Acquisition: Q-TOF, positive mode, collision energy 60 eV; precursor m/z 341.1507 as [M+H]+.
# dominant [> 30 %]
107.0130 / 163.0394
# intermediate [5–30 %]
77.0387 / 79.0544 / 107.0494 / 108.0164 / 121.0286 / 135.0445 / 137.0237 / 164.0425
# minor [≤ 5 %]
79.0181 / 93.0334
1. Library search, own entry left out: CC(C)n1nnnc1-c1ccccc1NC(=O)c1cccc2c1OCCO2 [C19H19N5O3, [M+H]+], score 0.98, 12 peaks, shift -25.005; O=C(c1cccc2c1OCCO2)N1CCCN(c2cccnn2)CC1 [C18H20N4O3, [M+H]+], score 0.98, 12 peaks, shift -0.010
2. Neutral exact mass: 340.1423
3. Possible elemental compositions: C20H16N6 (-0.6 ppm), C19H20N2O4 (+3.3 ppm), C13H29N2O2PS2 (+7.7 ppm), C12H25FN4O2S2 (+9.2 ppm); 61 CHNOPSFCl formulas within 10 ppm
4. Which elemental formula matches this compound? C19H20N2O4
5. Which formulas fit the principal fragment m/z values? 163.0394 C9H7O3+; 107.0494 C7H7O+; 107.0130 C6H3O2+
6. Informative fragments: 77.0387 = phenyl
7. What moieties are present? amide, aniline nitrogen, benzene ring, morpholine
8. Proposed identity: N-[2-(morpholin-4-yl)phenyl]-2,3-dihydro-1,4-benzodioxine-5-carboxamide
9. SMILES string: O=C(Nc1ccccc1N1CCOCC1)c1cccc2c1OCCO2
